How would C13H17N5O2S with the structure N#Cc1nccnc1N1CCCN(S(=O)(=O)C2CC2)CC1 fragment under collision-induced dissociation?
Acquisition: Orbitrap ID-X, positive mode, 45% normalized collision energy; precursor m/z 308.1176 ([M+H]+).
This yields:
[202.1084,10] "C10H12N5+" | [187.0976,10] "C10H11N4+" | [161.0820,39] "C8H9N4+" | [160.0869,11] "C9H10N3+" | [159.0663,24] "C8H7N4+" | [147.0663,48] "C7H7N4+" | [134.0267,13] "C4H8NO2S+" | [133.0506,21] "C6H5N4+" | [83.0727,100] "C5H9N+" | [82.0649,29] "C5H8N+" | [70.0649,11] "C4H8N+" | [69.0570,17] "C4H7N+" | [68.0492,18] "C4H6N+" | [57.0571,23] "C3H7N+" | [56.0493,12] "C3H6N+" | [41.0385,9] "C3H5+"
